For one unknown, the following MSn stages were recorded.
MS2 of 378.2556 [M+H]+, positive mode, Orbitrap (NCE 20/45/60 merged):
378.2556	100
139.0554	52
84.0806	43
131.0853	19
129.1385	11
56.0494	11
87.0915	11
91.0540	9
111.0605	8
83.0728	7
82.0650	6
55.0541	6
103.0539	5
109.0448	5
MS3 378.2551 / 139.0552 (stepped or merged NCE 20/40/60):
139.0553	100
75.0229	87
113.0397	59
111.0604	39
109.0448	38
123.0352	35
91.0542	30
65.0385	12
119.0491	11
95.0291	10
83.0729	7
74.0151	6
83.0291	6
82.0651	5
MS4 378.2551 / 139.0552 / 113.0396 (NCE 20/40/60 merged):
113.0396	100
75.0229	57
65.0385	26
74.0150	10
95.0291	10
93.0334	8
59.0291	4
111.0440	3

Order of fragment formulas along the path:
C21H33FN3O2+, minus C13H25N3O gives C8H8FO+, minus C2H2 gives C6H6FO+
- Molecular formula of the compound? C21H32FN3O2
- Structure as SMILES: CC(Oc1cccc(F)c1)C(=O)N1CCC(N2CCN(C(C)C)CC2)CC1
